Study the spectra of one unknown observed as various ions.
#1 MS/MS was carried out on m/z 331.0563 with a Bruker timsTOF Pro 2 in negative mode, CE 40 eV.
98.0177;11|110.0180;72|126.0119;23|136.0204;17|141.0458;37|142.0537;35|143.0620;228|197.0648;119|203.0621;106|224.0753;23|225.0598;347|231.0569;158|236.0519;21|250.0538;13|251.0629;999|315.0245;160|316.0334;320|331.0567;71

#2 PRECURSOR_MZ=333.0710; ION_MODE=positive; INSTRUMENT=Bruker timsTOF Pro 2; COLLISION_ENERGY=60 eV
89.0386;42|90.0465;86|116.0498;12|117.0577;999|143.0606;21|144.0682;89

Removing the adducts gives 332.0636 from 331.0563 as [M-H]-; 332.0637 from 333.0710 as [M+H]+.
Question: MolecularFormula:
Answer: C16H13FN2O3S
Question: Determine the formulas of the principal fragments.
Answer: from the [M+H]+ precursor, 144.0682 C9H8N2+; 90.0465 C7H6+; 89.0386 C7H5+
Question: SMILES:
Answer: S(=O)(=O)(Nc1cnc2ccccc2c1)c1ccc(F)c(OC)c1
